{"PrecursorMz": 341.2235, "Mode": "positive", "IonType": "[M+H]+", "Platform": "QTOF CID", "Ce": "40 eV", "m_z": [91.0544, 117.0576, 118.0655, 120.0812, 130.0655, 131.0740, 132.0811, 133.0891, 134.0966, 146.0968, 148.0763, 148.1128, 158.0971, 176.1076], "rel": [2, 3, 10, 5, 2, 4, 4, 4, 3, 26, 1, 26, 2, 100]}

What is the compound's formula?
C21H28N2O2
Inferred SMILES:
CCOC(CNCc1ccccc1N1CCOCC1)c1ccccc1
